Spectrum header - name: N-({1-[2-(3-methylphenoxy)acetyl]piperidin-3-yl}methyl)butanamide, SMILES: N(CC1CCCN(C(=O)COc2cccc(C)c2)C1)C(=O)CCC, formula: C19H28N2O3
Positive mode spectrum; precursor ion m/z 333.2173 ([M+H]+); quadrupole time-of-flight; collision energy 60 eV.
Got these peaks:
[65.0384,0.025]; [70.0649,0.051]; [77.0384,0.115]; [79.0536,0.025]; [81.0696,0.029]; [82.0651,0.209]; [84.0807,0.206]; [91.0544,1.000]; [93.0702,0.159]; [96.0810,0.126]; [97.0883,0.073]; [98.0967,0.110]; [105.0706,0.026]; [110.0967,0.044]; [121.0651,0.284]; [126.0912,0.077]
Ion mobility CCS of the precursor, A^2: 183.7
